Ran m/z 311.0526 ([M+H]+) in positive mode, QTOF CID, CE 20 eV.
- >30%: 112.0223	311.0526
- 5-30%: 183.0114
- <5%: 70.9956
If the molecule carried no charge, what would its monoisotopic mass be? 310.0446. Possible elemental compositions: C12H14Cl2F2N2O (+0.6 ppm), C13H14N2O3S2 (+2.4 ppm), C10H12F6O2S (-2.9 ppm), C7H14ClF3N4O2S (-8.0 ppm), C8H18ClF2N2O2PS (-9.7 ppm); 82 CHNOPSFCl formulas within 10 ppm. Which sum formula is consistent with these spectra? C13H14N2O3S2. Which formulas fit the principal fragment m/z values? 183.0114 C8H7O3S+; 112.0223 C5H6NS+. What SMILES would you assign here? Cc1nc(CNC(=O)c2ccc(S(C)(=O)=O)cc2)cs1. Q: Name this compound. 4-methanesulfonyl-N-[(2-methyl-1,3-thiazol-4-yl)methyl]benzamide.
